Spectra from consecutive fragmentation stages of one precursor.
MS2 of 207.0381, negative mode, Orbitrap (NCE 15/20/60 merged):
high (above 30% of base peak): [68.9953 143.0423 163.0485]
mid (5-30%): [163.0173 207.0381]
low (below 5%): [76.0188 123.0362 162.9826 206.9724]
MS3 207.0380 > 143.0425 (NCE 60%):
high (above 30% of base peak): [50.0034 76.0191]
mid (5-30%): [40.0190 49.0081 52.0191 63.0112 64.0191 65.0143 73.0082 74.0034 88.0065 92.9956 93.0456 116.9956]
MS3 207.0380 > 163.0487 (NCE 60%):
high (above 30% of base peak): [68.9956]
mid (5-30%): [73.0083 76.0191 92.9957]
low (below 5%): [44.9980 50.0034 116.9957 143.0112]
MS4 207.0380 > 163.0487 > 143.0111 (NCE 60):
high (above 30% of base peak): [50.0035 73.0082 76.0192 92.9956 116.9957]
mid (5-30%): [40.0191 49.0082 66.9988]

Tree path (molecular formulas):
C7H6F3N2O2- -(CHFO2)-> C6H5F2N2-
C7H6F3N2O2- -(CO2)-> C6H6F3N2-
Q: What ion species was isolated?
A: [M-H]-
Q: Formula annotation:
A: C7H7F3N2O2
Q: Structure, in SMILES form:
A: FC(F)(F)c1cc(C)n(CC(=O)O)n1
